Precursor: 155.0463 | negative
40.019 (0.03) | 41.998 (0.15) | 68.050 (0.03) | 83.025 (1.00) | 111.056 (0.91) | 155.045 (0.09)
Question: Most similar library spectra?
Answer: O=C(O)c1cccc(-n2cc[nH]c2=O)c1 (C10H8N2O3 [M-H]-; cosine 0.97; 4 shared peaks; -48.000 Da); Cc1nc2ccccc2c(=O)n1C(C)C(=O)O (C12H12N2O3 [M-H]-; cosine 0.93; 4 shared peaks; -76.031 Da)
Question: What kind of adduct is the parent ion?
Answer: [M-H]-
Question: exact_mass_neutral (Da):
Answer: 156.0535
Question: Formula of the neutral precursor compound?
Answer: C6H8N2O3
Question: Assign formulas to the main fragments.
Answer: 111.056 C5H7N2O-, 83.025 C3H3N2O-, 41.998 CNO-
Question: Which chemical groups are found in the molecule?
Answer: carboxylic acid, imidazole
Question: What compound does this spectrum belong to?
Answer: 1-ethyl-2-hydroxy-1H-imidazole-5-carboxylic acid
Question: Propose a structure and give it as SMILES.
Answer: CCn1c(C(=O)O)c[nH]c1=O
Question: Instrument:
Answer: Orbitrap ID-X
Question: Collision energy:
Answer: stepped or merged NCE 15/20/60
